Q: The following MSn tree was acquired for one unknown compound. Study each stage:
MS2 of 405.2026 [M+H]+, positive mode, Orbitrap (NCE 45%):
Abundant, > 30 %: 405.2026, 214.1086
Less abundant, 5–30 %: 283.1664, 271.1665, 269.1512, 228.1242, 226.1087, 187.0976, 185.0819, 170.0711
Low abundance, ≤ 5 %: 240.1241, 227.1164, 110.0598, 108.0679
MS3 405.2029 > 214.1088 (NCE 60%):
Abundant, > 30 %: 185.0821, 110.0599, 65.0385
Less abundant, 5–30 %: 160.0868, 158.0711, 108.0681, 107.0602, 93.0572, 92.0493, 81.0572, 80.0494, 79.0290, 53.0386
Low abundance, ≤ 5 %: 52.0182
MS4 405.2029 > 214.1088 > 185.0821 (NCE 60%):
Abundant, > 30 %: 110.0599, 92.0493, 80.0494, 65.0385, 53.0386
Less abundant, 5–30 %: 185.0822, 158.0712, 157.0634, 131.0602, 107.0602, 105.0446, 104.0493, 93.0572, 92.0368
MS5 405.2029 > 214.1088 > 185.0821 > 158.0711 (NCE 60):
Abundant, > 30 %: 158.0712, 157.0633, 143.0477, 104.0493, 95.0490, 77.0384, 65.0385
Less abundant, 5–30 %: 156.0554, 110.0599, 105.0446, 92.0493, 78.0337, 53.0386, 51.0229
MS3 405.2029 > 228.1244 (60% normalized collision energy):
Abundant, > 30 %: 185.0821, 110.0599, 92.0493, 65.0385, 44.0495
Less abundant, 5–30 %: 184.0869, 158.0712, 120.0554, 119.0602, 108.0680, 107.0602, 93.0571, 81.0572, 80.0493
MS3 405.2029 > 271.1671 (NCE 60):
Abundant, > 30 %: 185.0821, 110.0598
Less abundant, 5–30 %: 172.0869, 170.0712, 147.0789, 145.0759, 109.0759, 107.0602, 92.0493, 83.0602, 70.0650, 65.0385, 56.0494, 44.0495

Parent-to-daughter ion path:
C22H25N6O2+ -(C11H13NO2)-> C11H12N5+ -(CH3N)-> C10H9N4+ -(CHN)-> C9H8N3+
C22H25N6O2+ -(C10H11NO2)-> C12H14N5+
C22H25N6O2+ -(C8H6O2)-> C14H19N6+
Formula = C22H24N6O2
Smiles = Cc1ccnc(Nc2ccc(N3CCN(C(=O)COc4ccccc4)CC3)nn2)c1
